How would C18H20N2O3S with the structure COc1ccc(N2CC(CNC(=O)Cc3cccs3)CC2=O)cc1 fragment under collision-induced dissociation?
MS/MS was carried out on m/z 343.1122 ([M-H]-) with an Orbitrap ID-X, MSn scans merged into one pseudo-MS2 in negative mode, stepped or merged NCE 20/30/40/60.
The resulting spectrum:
41.998 [8] <CNO->
51.024 [6] <C4H3->
96.003 [21] <C5H4S->
97.011 [100] <C5H5S->
122.991 [13] <C6H3OS->
343.111 [44] <C18H19N2O3S->
